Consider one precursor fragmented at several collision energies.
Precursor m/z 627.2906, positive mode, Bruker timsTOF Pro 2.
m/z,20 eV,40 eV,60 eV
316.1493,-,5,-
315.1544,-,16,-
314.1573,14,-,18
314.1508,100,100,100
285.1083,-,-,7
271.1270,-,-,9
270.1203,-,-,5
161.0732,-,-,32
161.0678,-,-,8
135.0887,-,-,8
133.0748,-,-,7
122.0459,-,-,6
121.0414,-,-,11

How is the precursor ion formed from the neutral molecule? [2M+H]+. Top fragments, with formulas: 314.1508 C17H20N3O3+; 121.0414 C6H5N2O+. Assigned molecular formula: C17H19N3O3. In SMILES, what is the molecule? c1cc(C(=O)Nc2cc(OC)cc(OC)c2)cnc1NC1CC1.
